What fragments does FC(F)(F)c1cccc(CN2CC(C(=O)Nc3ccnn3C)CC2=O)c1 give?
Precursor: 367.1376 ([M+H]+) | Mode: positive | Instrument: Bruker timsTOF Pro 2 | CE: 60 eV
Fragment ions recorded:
>30% at m/z 159.0420; 98.0716.
5-30% at m/z 152.0821; 124.0510; 109.0453.
<5% at m/z 180.0768; 139.0358; 119.0298; 110.0718; 99.0557; 81.0455.
